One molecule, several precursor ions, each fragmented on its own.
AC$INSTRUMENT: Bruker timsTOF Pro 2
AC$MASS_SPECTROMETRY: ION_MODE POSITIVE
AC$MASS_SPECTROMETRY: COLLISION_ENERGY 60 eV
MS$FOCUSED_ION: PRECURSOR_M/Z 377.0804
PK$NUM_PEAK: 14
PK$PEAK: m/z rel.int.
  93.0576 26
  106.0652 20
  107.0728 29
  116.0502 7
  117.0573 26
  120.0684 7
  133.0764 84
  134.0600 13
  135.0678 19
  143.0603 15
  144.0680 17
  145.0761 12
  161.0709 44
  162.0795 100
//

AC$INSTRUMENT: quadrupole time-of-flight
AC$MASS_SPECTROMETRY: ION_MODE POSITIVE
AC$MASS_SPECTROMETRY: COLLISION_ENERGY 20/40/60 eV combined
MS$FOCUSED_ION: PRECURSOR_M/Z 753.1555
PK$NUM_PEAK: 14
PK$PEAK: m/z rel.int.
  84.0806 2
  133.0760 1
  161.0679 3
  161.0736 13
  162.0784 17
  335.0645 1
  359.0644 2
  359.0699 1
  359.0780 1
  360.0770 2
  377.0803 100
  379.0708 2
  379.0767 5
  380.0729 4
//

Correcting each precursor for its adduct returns 376.0731 from 377.0804 as [M+H]+; 376.0741 from 753.1555 as [2M+H]+.
{"formula": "C17H16N2O6S", "fragments": "from the [M+H]+ precursor, 162.0795 C9H10N2O+, 161.0709 C9H9N2O+, 133.0764 C8H9N2+, 107.0728 C7H9N+, 93.0576 C6H7N+", "smiles": "COc1ccc(C(=O)O)cc1S(=O)(=O)Nc1ccc2c(c1)CCC(=O)N2"}
